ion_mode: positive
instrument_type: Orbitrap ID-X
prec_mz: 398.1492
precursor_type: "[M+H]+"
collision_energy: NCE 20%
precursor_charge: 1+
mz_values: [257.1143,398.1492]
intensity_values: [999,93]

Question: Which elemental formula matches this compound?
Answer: C19H20ClN7O
Question: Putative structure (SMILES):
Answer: Cc1ccc(NC(=O)C2CCCN(c3ccc(-n4cncn4)nn3)C2)c(Cl)c1
